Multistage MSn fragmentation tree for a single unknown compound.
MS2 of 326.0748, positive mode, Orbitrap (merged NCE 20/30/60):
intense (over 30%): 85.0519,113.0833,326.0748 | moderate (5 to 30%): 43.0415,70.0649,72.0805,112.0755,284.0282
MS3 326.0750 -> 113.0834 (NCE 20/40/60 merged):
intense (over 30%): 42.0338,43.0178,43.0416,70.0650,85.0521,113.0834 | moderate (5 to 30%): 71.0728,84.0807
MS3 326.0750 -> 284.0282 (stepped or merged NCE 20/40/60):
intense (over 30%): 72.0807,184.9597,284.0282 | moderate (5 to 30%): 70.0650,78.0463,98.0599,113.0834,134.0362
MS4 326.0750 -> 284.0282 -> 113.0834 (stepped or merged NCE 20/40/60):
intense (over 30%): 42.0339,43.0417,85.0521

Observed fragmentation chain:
C15H21BrNO2+ -(C9H10BrO)-> C6H11NO+
C15H21BrNO2+ -(C3H6)-> C12H15BrNO2+ -(C6H4BrO)-> C6H11NO+
Q: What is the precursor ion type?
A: [M+H]+
Q: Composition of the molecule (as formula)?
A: C15H20BrNO2
Q: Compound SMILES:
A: c1c(C(C)C)ccc(OCC(=O)N2CCCC2)c1Br
Q: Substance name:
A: 2-[2-bromo-4-(propan-2-yl)phenoxy]-1-(pyrrolidin-1-yl)ethanone
